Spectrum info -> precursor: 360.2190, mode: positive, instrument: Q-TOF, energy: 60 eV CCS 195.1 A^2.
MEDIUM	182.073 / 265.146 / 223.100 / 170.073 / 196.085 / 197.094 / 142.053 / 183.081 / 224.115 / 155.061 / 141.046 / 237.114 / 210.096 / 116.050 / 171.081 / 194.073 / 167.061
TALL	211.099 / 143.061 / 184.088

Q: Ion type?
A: [M+H]+
Q: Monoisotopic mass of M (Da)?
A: 359.2110
Q: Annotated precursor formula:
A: C22H26N5+
Q: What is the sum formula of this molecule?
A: C22H25N5
Q: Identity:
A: 4-(2,5-dimethyl-1H-pyrrol-1-yl)-1-{2-methylpyrazolo[1,5-a]quinazolin-5-yl}piperidine
Q: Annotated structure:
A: Cc1cc2nc(N3CCC(n4c(C)ccc4C)CC3)c3ccccc3n2n1
